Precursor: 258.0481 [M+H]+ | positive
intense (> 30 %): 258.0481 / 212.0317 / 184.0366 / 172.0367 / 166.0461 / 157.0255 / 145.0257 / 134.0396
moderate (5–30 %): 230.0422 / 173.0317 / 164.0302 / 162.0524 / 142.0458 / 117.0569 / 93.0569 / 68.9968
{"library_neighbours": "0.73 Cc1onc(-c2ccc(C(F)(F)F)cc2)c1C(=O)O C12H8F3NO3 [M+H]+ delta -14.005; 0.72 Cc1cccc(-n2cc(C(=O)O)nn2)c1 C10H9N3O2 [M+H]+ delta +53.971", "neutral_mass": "257.0412", "formula": "C10H6F3N3O2", "fragments": "145.0257 C7H4F3+", "smiles": "O=C(O)c1cn(-c2cccc(C(F)(F)F)c2)nn1", "instrument": "Orbitrap ID-X", "collision_energy": "merged NCE 20/30/60"}
